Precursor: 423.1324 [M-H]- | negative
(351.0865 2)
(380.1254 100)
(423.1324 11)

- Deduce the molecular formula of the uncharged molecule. C20H25ClN2O6
- Fragment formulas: 380.1254 C19H23ClNO5-
- Proposed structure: CCOc1cc(C2NC(=O)N(C)C(C)=C2C(=O)OCC2CCCO2)cc(Cl)c1O
- Instrument: Orbitrap ID-X
- Energy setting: 20% (normalized)
